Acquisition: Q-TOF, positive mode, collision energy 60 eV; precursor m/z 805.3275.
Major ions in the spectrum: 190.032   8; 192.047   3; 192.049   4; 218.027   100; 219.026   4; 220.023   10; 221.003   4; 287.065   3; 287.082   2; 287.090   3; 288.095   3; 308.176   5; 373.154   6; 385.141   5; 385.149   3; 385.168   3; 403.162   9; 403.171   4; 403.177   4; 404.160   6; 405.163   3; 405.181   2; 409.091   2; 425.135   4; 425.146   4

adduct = [2M+H]+
formula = C21H26N2O4S
smiles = COc1ccc(-c2ncc(C(=O)N3CCCC3C3COCCC3(C)O)s2)cc1
